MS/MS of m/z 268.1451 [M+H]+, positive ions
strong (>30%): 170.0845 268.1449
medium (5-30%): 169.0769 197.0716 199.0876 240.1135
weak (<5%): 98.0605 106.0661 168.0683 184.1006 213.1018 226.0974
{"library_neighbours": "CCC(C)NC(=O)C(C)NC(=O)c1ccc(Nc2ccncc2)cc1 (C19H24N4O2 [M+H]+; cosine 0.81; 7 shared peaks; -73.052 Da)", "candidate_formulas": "C16H17N3O (+2.5 ppm), C9H14FN9 (+8.2 ppm), C12H23ClFNO2 (-8.7 ppm); 11 CHNOPSFCl formulas within 10 ppm", "formula": "C16H17N3O", "fragments": "240.1135 C14H14N3O+, 226.0974 C13H12N3O+, 199.0876 C12H11N2O+, 197.0716 C12H9N2O+, 170.0845 C11H10N2+, 169.0769 C11H9N2+", "smiles": "c1cc(Nc2ccc(C(=O)N3CCCC3)cc2)ccn1", "name": "N-[4-(pyrrolidine-1-carbonyl)phenyl]pyridin-4-amine", "instrument": "Bruker timsTOF Pro 2", "collision_energy": "40 eV", "ccs": "173.2"}
